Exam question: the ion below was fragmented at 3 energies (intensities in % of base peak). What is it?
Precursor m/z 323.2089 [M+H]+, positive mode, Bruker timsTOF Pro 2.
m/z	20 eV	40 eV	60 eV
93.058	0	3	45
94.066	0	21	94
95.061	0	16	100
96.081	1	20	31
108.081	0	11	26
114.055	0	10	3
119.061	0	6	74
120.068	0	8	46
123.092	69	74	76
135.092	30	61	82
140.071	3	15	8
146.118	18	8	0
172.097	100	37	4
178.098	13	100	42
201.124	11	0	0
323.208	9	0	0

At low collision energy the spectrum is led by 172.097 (C8H14NO3+); at high energy, 95.061 (C5H7N2+) takes over.
Give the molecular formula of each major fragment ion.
201.124 C9H17N2O3+; 178.098 C9H12N3O+; 172.097 C8H14NO3+; 146.118 C7H16NO2+; 140.071 C7H10NO2+; 135.092 C8H11N2+; 123.092 C7H11N2+; 120.068 C7H8N2+
Neutral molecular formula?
C16H26N4O3
Annotation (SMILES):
C(=O)(NCc1c(C2CC2)cnn1C)N1CC(OC)CC1(C)CO
